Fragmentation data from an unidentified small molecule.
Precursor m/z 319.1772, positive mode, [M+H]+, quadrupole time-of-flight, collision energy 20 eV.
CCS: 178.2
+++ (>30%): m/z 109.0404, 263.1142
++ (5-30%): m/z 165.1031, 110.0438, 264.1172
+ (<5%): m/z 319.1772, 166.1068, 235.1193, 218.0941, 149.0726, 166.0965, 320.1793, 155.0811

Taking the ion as [M+H]+, the neutral mass is 319.1772 - 1.0073 = 318.1699 Da.
Formula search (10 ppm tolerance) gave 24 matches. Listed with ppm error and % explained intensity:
C16H22N4O3 +2.3 ppm, 97%
C14H27N2O4P -2.9 ppm, 94%
C10H23N8O2P +5.5 ppm, 94%
C9H19FN10O2 +7.2 ppm, 94%
Equal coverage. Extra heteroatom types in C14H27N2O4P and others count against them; C16H22N4O3 stands (+2.3 ppm, RDBE 8).
Formulas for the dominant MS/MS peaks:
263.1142 C12H15N4O3+, loss of butene (C4H8)
235.1193 C11H15N4O2+, loss of C5H8O
165.1031 C9H13N2O+, loss of C7H10N2O2
109.0404 C5H5N2O+, loss of C11H18N2O2
Parts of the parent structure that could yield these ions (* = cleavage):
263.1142 *n1nc(C(=O)N(C2CC2)C2CC(=O)NC2=O)cc1C
165.1031 *C(=O)c1cc(C)n(C(C)(C)C)n1
109.0404 *C(=O)c1cc(C)n(*)n1
Record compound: 1-tert-butyl-N-cyclopropyl-N-(2,5-dioxopyrrolidin-3-yl)-5-methyl-1H-pyrazole-3-carboxamide [C16H22N4O3] Cc1cc(C(=O)N(C2CC2)C2CC(=O)NC2=O)nn1C(C)(C)C
